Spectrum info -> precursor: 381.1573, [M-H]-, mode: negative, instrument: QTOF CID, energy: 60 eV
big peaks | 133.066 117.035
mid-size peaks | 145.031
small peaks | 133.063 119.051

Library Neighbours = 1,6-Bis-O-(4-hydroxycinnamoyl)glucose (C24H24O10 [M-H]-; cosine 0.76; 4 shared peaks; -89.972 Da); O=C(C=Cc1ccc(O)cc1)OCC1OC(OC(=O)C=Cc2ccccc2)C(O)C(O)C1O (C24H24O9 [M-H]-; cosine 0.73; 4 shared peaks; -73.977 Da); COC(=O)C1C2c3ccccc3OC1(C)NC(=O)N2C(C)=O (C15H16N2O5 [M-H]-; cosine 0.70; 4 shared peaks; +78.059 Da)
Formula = C20H22N4O4
Smiles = COc1cccc2c(C)c(C(=O)NC3CCC(=O)NC3c3cnn(C)c3)oc12
Name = 7-methoxy-3-methyl-N-[(3S)-2-(1-methyl-1H-pyrazol-4-yl)-6-oxopiperidin-3-yl]-1-benzofuran-2-carboxamide
